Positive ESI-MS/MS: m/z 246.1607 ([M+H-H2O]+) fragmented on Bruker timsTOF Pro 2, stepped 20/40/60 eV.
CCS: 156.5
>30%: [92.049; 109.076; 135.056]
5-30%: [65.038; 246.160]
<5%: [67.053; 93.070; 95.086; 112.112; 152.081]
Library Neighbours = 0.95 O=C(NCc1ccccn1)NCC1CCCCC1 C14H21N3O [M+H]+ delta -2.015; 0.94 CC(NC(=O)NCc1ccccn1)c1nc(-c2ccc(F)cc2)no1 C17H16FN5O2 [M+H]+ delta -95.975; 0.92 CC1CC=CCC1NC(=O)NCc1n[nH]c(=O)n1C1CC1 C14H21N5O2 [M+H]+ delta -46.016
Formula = C14H21N3O2
Rdbe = 6
Smiles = O=C(NCc1ccccn1)NCC1(O)CCCCC1
